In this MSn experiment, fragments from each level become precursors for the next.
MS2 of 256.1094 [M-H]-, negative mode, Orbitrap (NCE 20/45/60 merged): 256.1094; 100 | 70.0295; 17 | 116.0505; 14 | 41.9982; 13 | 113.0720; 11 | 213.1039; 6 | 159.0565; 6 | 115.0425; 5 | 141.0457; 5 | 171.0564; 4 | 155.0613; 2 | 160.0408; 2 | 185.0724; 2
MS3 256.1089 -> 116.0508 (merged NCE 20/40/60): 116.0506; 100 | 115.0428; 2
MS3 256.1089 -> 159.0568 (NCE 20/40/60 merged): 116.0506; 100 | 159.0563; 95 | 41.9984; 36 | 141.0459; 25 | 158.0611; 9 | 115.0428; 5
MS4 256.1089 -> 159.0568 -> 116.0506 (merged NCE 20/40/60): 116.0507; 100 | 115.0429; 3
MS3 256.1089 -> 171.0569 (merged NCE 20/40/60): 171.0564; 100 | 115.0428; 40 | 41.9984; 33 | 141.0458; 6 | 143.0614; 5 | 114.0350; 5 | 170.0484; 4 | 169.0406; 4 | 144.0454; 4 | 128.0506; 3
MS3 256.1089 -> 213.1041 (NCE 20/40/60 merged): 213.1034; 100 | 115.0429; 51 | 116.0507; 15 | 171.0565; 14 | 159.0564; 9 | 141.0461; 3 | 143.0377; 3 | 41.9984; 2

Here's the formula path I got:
C14H14N3O2- -(C6H8N2O2)-> C8H6N-
C14H14N3O2- -(C5H7NO)-> C9H7N2O- -(CHNO)-> C8H6N-
C14H14N3O2- -(C4H7NO)-> C10H7N2O-
C14H14N3O2- -(CHNO)-> C13H13N2O-
Q: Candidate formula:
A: C14H15N3O2
Q: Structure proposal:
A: NC(=O)C1CCN(C(=O)c2ccc3[nH]ccc3c2)C1
